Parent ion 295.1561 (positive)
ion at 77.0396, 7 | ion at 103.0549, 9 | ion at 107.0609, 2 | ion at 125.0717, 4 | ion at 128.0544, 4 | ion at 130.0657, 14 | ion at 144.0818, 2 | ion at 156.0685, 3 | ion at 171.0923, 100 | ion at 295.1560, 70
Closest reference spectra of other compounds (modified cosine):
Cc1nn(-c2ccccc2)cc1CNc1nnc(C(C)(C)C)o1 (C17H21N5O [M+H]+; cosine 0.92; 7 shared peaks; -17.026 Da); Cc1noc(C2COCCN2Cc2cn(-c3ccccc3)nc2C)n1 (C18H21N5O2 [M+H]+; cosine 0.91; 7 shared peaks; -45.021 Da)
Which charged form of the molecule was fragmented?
[M+H]+
Calc. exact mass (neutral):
294.1481
From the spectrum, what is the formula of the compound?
C17H18N4O
Fragment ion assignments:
171.0923 C11H11N2+; 156.0685 C10H8N2+; 125.0717 C6H9N2O+; 77.0396 C6H5+
Detected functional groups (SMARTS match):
alcohol, benzene ring, pyridine, pyrazole
Structure, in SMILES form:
Cc1nn(-c2ccccc2)cc1CNc1cnccc1CO
Q: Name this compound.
(3-{[(3-methyl-1-phenyl-1H-pyrazol-4-yl)methyl]amino}pyridin-4-yl)methanol
Which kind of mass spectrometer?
Bruker timsTOF Pro 2
Collision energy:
stepped 20/40/60 eV
Collision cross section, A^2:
179.1
